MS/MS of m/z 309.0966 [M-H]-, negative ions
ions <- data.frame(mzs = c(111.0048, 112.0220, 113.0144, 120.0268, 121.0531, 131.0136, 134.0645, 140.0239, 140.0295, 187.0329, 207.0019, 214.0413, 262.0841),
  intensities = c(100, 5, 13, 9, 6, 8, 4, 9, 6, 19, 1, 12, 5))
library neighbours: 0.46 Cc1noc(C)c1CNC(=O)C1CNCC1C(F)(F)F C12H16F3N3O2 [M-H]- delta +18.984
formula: C14H13F3N4O
rdbe: 9
smiles: O=C(c1ccc(F)c(F)c1F)N1CCCCC1c1nc[nH]n1
instrument: Bruker timsTOF Pro 2
collision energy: 60 eV
ccs: 174.5
